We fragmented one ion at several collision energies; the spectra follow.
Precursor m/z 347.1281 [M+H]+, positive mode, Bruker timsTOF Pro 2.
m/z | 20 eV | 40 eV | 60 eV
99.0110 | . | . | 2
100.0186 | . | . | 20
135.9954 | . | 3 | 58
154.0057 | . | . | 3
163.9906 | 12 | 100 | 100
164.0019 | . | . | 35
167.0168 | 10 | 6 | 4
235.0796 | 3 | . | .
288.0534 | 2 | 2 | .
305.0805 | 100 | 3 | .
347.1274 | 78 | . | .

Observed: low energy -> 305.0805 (C14H14ClN4O2+) base peak; high energy -> 163.9906 (C8H3ClNO+) base peak.
- Fragmentation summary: 305.0805 C14H14ClN4O2+, 163.9906 C8H3ClNO+, 135.9954 C7H3ClN+, 100.0186 C7H2N+
- Which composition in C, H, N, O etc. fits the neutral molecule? C17H19ClN4O2
- Any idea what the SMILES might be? CC(C)N1C(=O)NC2CN(C(=O)c3cc(C#N)ccc3Cl)CCC21
